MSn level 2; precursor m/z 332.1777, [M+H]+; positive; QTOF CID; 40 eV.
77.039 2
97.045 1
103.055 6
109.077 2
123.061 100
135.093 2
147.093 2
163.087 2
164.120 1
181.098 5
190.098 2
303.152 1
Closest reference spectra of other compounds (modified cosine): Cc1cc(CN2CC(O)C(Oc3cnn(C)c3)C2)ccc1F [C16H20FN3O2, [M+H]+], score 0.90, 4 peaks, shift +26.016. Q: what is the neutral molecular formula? C18H22FN3O2. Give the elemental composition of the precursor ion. C18H23FN3O2+. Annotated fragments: 181.098 C9H13N2O2+, 123.061 C8H8F+. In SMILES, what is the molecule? Cc1ccc(F)cc1CN1CC(C(=O)O)C(c2cnn(C)c2C)C1. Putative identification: (3R,4S)-4-(1,5-dimethyl-1H-pyrazol-4-yl)-1-[(5-fluoro-2-methylphenyl)methyl]pyrrolidine-3-carboxylic acid.
